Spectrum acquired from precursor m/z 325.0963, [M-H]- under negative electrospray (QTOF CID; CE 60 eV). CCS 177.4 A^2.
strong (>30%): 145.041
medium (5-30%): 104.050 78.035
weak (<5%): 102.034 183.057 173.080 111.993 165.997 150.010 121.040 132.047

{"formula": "C15H19ClN2O4", "smiles": "C(=O)(O)C1(NC(=O)c2ccncc2Cl)CC(OCC)C1(C)C", "name": "1-(3-chloropyridine-4-amido)-3-ethoxy-2,2-dimethylcyclobutane-1-carboxylic acid"}
